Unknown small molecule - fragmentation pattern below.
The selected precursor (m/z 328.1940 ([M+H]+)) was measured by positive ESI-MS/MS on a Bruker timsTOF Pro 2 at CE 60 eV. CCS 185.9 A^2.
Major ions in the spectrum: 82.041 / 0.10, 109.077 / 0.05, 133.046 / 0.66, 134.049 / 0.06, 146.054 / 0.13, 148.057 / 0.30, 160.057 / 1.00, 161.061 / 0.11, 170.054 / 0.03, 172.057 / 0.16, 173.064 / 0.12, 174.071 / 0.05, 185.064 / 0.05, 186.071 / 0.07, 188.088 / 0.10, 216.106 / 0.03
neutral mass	327.1859
precursor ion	C18H23FN5+
fragments	160.057 C10H7FN+, 148.057 C9H7FN+, 133.046 C9H6F+
formula	C18H22FN5
rdbe	10
groups	tertiary amine, benzene ring, indole, piperidine, aryl fluoride
smiles	CCn1nncc1CN1CCC(c2c[nH]c3ccc(F)cc23)CC1
